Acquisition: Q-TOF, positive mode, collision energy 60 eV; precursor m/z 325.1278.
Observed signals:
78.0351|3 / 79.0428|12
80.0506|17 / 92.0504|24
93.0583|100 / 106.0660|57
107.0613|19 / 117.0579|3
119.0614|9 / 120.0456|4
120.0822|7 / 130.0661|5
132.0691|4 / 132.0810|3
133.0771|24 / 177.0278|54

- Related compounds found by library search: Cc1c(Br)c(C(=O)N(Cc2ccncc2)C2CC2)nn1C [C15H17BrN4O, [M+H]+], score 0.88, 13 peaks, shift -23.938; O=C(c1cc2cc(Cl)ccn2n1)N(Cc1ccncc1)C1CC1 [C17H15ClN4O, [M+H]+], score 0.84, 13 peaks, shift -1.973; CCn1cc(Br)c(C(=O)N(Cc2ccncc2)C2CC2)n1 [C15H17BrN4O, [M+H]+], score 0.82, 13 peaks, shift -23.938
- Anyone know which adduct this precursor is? [M+H]+
- What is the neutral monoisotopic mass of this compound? 324.1198
- Which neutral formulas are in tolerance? C10H21FN6OS2 (+0.9 ppm), C15H15F3N4O (+2.2 ppm), C10H21F4N2O3P (-6.4 ppm), C12H16N6O5 (+7.1 ppm); 53 CHNOPSFCl formulas within 10 ppm
- what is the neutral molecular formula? C15H15F3N4O
- What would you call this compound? N-cyclopropyl-1-methyl-N-[(pyridin-4-yl)methyl]-5-(trifluoromethyl)-1H-pyrazole-3-carboxamide
- Which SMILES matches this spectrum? Cn1nc(C(=O)N(Cc2ccncc2)C2CC2)cc1C(F)(F)F
